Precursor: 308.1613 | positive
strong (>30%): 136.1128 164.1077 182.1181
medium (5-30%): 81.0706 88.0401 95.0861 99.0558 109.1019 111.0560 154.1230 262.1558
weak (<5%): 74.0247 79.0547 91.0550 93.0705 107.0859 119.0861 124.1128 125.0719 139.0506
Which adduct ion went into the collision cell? [M+H]+. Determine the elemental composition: C15H21N3O4. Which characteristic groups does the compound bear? carboxylic acid; amide; tertiary amine; pyrrolidine. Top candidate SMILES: Cc1cc(NC(=O)CN2C(C(=O)O)CC3CCCCC32)no1. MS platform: Bruker timsTOF Pro 2. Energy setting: 40 eV. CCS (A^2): 170.4.
